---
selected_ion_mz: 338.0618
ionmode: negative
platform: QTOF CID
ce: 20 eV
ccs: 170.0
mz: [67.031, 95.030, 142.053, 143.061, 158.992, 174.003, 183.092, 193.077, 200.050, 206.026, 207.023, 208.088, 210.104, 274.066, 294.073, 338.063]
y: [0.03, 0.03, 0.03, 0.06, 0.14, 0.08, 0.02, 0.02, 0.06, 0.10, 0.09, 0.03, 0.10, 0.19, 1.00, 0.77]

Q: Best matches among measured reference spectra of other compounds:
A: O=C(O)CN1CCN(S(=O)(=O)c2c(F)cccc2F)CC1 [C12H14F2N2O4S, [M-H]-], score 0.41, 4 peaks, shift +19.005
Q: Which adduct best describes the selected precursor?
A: [M-H]-
Q: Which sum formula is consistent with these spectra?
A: C14H14FN3O4S
Q: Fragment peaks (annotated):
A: 294.073 C13H13FN3O2S-, 200.050 C7H10N3O2S-, 174.003 C6H5FNO2S-, 158.992 C6H4FO2S-, 67.031 C3H3N2-
Q: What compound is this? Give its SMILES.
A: O=C(O)c1ccc(F)c(S(=O)(=O)N2CCC(n3cccn3)C2)c1
